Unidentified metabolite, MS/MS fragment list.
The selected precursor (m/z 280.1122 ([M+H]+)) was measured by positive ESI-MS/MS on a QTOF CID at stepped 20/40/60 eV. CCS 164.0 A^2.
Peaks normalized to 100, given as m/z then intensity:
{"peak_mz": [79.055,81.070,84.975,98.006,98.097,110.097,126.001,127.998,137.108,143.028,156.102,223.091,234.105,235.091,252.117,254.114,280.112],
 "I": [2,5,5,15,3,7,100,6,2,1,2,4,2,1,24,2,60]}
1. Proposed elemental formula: C13H17N3O2S
2. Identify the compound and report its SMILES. Cc1nc(C(=O)N2CC(=O)NC3CCCCC32)cs1
